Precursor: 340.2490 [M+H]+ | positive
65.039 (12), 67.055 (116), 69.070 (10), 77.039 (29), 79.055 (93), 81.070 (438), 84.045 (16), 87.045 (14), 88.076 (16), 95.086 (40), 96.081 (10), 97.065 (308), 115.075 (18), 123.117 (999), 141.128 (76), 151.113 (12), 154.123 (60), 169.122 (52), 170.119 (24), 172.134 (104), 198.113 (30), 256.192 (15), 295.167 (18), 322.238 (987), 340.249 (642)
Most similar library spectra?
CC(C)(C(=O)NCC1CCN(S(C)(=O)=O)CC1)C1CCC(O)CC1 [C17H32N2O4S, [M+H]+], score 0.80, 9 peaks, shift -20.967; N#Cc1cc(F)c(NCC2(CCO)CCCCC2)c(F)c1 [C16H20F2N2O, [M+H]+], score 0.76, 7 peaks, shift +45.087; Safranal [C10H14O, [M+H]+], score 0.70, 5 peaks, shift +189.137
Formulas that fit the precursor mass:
C16H34FNO5 (-1.1 ppm), C19H33NO4 (+2.3 ppm), C13H34N5O3P (+5.3 ppm), C20H34FNS (+6.3 ppm); 14 CHNOPSFCl formulas within 10 ppm
MolecularFormula:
C19H33NO4
Give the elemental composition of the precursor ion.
C19H34NO4+
What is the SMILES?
CC1CN(C(=O)C(C)(C)C2CCC(O)CC2)CC2(CCCOC2)O1
Instrument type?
Bruker timsTOF Pro 2
Collision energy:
20/40/60 eV combined
Collision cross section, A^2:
182.2
